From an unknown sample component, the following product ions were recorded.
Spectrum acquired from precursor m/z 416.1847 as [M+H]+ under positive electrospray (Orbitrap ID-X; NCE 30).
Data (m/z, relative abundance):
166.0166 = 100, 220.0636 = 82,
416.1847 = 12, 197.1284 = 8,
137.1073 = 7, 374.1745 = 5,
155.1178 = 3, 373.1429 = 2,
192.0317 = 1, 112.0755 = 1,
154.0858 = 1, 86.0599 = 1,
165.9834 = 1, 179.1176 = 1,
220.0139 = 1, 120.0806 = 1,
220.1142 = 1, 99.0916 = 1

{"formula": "C21H26ClN5O2", "groups": "amide; tertiary amine; aniline nitrogen; nitrile; pyridine; piperidine; piperazine", "smiles": "C(#CCN1CCN(C(C)=O)CC1)COC1CCN(c2ncc(C#N)cc2Cl)CC1"}
